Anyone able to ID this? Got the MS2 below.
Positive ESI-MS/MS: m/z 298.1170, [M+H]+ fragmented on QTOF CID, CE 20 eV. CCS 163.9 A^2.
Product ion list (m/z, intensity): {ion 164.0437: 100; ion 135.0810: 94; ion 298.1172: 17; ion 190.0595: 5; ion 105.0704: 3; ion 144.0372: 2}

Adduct [M+H]+ -> M = 298.1170 - 1.0073 = 297.1097 Da
Candidate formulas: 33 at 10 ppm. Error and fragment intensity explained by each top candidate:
C14H14F3N3O +2.8 ppm, 100%
C12H11N9O +3.6 ppm, 100%
C12H19N5S2 +5.2 ppm, 100%
C17H13F2N3 +6.6 ppm, 100%
Same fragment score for C14H14F3N3O and C12H11N9O; reported formula C14H14F3N3O (error +2.8 ppm, RDBE 8).
Proposed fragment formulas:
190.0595 C7H7F3N3+, loss of C7H8O
164.0437 C5H5F3N3+, loss of C9H10O
135.0810 C9H11O+, loss of C5H4F3N3
105.0704 C8H9+, loss of C6H6F3N3O
Structural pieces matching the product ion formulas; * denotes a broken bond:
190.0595 *C(C)Nc1nccc(C(F)(F)F)n1
164.0437 *Nc1nccc(C(F)(F)F)n1
135.0810 *C(C)c1cccc(OC)c1
105.0704 *c1cccc(C(*)C)c1
The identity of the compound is c1ccc(C(C)Nc2nccc(C(F)(F)F)n2)cc1OC, formula C14H14F3N3O.
